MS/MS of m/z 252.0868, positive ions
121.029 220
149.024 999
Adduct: [M+H]+
Formula: C12H13NO5
Fragments: 149.024 C8H5O3+, 121.029 C7H5O2+
Smiles: COC(=O)C(C)NC(=O)c1ccc2c(c1)OCO2
Name: methyl (2S)-2-[(1,3-dioxaindan-5-yl)formamido]propanoate
Instrument: Bruker timsTOF Pro 2
Collision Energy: 20/40/60 eV combined
Ccs: 151.6
